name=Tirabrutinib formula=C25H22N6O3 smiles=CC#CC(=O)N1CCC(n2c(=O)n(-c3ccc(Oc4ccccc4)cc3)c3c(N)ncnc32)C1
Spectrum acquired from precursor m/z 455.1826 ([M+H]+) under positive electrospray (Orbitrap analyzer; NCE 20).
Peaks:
136.0751:15[C8H10NO+] 320.1137:22[C17H14N5O2+] 415.1508:5[C22H19N6O3+] 455.1823:100[C25H23N6O3+]
